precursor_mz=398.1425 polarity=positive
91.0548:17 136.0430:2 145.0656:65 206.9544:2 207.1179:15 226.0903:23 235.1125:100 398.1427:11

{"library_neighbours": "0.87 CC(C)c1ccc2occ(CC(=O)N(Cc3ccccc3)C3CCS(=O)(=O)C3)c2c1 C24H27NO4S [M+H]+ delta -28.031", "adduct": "[M+H]+", "neutral_mass": "397.1348", "candidate_formulas": "C22H23NO4S (+1.1 ppm), C14H21F6NO5 (+7.1 ppm), C10H20F5N7O2S (+8.3 ppm); 127 CHNOPSFCl formulas within 10 ppm", "formula": "C22H23NO4S", "precursor_ion": "C22H24NO4S+", "smiles": "Cc1ccc2occ(CC(=O)N(Cc3ccccc3)C3CCS(=O)(=O)C3)c2c1", "instrument": "Bruker timsTOF Pro 2", "collision_energy": "20 eV", "ccs": "190.8"}
